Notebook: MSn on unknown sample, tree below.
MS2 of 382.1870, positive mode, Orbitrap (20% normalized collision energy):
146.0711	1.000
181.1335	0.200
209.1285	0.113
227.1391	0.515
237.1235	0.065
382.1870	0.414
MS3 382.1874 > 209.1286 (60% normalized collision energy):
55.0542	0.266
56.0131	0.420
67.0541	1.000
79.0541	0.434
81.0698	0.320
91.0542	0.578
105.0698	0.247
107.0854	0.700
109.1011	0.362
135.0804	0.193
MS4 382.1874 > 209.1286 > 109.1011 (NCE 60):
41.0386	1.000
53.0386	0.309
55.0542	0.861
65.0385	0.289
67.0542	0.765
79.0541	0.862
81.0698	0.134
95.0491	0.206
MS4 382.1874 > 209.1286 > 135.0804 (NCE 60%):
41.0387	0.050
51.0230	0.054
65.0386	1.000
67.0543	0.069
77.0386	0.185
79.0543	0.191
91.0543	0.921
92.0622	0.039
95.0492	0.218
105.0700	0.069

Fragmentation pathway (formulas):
C20H24N5O3+ -(C9H7N3O)-> C11H17N2O2+ -(C3H4N2O2)-> C8H13+
C20H24N5O3+ -(C9H7N3O)-> C11H17N2O2+ -(C2H6N2O)-> C9H11O+
Question: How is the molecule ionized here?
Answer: [M+H]+
Question: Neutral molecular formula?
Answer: C20H23N5O3
Question: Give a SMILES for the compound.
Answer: CC1CC(C)CC2(C1)NC(=O)N(CC(=O)Nc1ccc3nccnc3c1)C2=O
